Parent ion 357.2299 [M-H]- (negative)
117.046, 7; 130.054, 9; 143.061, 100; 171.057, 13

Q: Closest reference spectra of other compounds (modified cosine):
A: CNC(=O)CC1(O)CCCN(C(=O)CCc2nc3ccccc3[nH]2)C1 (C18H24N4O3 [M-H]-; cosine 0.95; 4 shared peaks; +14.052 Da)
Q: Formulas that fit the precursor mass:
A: C20H30N4O2 (+0.8 ppm), C20H38OS2 (+2.1 ppm), C15H30F4N4O (+4.5 ppm), C20H35FO2S (+8.4 ppm); 24 CHNOPSFCl formulas within 10 ppm
Q: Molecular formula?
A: C20H30N4O2
Q: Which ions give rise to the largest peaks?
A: 171.057 C10H7N2O-; 143.061 C9H7N2-; 130.054 C8H6N2-; 117.046 C7H5N2-
Q: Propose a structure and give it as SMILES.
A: CC1CN(C(C)(C)CNC(=O)CCc2nc3ccccc3[nH]2)CC(C)O1
Q: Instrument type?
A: Bruker timsTOF Pro 2
Q: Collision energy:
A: 60 eV
Q: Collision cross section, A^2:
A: 186.0
